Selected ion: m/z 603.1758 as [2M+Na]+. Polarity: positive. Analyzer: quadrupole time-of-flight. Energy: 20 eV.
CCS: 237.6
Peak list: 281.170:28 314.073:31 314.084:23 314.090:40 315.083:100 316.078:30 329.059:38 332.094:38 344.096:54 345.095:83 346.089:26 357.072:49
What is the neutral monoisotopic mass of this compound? 290.0934. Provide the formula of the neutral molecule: C14H15ClN4O.
